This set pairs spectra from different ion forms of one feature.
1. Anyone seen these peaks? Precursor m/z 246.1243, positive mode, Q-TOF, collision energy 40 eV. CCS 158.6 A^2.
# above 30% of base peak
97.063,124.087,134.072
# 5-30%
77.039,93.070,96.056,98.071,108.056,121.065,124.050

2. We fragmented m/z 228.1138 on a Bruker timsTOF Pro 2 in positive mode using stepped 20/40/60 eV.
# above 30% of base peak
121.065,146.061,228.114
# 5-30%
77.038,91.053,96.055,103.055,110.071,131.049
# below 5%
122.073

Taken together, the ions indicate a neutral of 245.1170 from 246.1243 as [M+H]+; 245.1171 from 228.1138 as [M+H-H2O]+.
What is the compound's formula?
C13H15N3O2
Main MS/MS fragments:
from the [M+H]+ precursor, 134.072 C7H8N3+, 124.087 C6H10N3+, 121.065 C8H9O+, 96.056 C4H6N3+, 77.039 C6H5+
Write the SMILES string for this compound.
CC(Oc1ccccc1)C(=O)Nc1ccn(C)n1
